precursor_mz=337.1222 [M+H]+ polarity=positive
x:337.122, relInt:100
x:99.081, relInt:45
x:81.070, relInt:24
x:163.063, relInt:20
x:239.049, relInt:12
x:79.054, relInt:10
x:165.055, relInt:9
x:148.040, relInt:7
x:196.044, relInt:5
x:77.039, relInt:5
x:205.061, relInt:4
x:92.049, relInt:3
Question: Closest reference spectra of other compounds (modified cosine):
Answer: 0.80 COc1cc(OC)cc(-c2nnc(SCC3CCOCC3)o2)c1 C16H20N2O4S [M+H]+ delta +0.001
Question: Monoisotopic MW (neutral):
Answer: 336.1144
Question: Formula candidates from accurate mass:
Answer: C16H20N2O4S (+1.6 ppm), C18H22Cl2N2 (-3.2 ppm), C16H23ClF2OS (+6.9 ppm), C12H13F5N6 (+8.1 ppm), C11H24ClF2N2O3P (-9.5 ppm); 77 CHNOPSFCl formulas within 10 ppm
Question: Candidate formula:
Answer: C16H20N2O4S
Question: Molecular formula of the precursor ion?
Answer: C16H21N2O4S+
Question: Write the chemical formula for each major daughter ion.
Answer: 239.049 C10H11N2O3S+; 99.081 C6H11O+; 81.070 C6H9+
Question: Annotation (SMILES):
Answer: COc1ccc(-c2nnc(SCC3CCCCO3)o2)cc1OC
Question: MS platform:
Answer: Bruker timsTOF Pro 2
Question: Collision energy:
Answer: 20/40/60 eV combined
Question: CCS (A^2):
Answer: 181.7
